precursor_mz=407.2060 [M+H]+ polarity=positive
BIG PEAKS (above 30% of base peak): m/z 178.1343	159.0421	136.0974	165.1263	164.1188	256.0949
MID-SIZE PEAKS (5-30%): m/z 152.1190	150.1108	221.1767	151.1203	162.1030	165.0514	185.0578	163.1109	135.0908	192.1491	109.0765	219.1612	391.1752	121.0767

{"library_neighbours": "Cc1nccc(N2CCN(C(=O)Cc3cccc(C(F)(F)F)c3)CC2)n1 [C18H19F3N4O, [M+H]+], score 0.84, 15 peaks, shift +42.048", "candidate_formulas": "C21H25F3N4O (+1.7 ppm), C15H27FN6O6 (+2.7 ppm), C18H31F5O2S (+5.5 ppm), C15H32F2N2O6S (+9.4 ppm); 99 CHNOPSFCl formulas within 10 ppm", "formula": "C21H25F3N4O", "fragments": "178.1343 C10H16N3+, 164.1188 C9H14N3+, 159.0421 C8H6F3+", "groups": "amide, benzene ring, piperazine, pyrimidine, trifluoromethyl", "name": "1-{4-[6-methyl-2-(propan-2-yl)pyrimidin-4-yl]piperazin-1-yl}-2-[3-(trifluoromethyl)phenyl]ethan-1-one", "smiles": "Cc1cc(N2CCN(C(=O)Cc3cccc(C(F)(F)F)c3)CC2)nc(C(C)C)n1", "instrument": "Bruker timsTOF Pro 2", "collision_energy": "60 eV", "ccs": "190.1"}
